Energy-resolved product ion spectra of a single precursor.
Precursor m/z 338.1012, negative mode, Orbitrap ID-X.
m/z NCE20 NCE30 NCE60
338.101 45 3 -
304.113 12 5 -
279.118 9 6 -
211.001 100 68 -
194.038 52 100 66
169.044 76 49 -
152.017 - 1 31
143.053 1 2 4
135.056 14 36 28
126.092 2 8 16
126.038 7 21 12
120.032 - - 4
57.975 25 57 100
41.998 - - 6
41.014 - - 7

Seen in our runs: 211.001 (C8H7N2OS2-) tops the low-energy scan, 57.975 (CNS-) tops the high-energy scan.
Question: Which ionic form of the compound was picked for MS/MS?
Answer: [M-H]-
Question: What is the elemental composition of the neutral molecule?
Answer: C15H21N3O2S2
Question: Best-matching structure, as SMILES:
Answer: C(N)(=O)c1c(NC(=S)NC(=O)C2CCCCC2)sc(C)c1C
